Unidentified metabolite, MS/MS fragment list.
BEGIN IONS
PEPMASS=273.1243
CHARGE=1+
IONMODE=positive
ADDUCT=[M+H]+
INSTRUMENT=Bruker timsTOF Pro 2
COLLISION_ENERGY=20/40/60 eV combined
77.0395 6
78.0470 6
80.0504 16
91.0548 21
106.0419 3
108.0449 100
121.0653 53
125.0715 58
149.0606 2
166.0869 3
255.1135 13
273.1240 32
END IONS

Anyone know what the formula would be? C15H16N2O3
SMILES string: COc1cccc(CC(=O)NCc2ncccc2O)c1
